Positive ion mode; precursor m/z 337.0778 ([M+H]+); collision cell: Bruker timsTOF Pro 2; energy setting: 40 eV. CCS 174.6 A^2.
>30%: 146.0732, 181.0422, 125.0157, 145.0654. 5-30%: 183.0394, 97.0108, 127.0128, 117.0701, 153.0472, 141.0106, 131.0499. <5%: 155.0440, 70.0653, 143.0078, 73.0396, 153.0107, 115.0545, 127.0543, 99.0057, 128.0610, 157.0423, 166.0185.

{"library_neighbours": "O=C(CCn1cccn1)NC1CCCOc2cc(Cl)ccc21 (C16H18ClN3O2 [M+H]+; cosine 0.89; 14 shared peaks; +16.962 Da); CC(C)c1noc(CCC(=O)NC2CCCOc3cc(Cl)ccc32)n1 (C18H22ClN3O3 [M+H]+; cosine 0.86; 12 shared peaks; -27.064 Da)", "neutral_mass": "336.0699", "candidate_formulas": "C16H17ClN2O2S (+1.8 ppm), C17H12N4O2S (+7.2 ppm), C9H17ClF3N4O2P (-7.3 ppm), C15H14FN2O4P (+8.9 ppm); 109 CHNOPSFCl formulas within 10 ppm", "formula": "C16H17ClN2O2S", "smiles": "N(C(=O)NCc1ccsc1)C1CCCOc2cc(Cl)ccc21"}
